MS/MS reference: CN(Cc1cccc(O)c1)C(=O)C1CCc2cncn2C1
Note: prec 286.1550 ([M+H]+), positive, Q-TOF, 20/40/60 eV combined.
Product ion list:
{77.039 <13>(C6H5+) 79.055 <4>(C6H7+) 81.045 <3>(C4H5N2+) 107.050 <59>(C7H7O+) 121.075 <12>(C7H9N2+) 150.092 <7>(C9H12NO+) 165.092 <6> 286.156 <100>(C16H20N3O2+)}
Collision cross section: 169.5
